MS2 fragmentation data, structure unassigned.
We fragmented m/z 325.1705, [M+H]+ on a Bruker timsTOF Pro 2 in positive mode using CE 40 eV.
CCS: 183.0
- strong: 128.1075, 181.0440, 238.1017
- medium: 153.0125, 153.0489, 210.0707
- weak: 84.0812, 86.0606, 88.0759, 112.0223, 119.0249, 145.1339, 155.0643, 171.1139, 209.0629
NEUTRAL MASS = 324.1620
PRECURSOR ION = C15H25N4O2S+
FORMULA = C15H24N4O2S
RDBE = 6
SMILES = c1cc(NC(=O)NC(C)CN2CCOCC2)cnc1SCC
